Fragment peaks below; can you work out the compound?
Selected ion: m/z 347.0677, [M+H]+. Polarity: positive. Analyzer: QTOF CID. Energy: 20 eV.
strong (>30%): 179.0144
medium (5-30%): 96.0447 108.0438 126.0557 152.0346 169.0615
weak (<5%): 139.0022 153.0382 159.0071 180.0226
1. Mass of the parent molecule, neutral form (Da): 346.0599
2. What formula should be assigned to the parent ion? C14H14F3N2O3S+
3. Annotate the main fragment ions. 169.0615 C7H9N2O3+, 152.0346 C7H6NO3+, 108.0438 C6H6NO+, 96.0447 C5H6NO+
4. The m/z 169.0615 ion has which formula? C7H9N2O3+
5. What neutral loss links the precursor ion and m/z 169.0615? C7H5F3S
6. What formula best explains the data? C14H13F3N2O3S
7. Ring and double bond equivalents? 8
8. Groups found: amide; thiophene; trifluoromethyl
9. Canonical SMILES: C(=O)(NC(C)c1csc(C(F)(F)F)c1)c1noc2c1COCC2
